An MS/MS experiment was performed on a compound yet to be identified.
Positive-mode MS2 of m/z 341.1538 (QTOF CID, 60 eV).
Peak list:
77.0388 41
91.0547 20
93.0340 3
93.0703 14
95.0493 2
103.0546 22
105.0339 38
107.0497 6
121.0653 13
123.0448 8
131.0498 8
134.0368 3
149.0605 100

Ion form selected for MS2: [M+H]+. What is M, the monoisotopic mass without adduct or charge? 340.1457. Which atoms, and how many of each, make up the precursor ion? C16H25N2O4S+. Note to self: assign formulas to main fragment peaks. 149.0605 C9H9O2+; 105.0339 C7H5O+; 77.0388 C6H5+. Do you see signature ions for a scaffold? 91.0547 = benzyl/tropylium, 77.0388 = phenyl. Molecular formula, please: C16H24N2O4S. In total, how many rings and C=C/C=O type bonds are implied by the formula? 6. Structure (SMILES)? CC1CN(S(C)(=O)=O)CCC1NCc1cccc2c1OCCO2. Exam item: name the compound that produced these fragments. N-[(2,3-dihydro-1,4-benzodioxin-5-yl)methyl]-1-methanesulfonyl-3-methylpiperidin-4-amine.
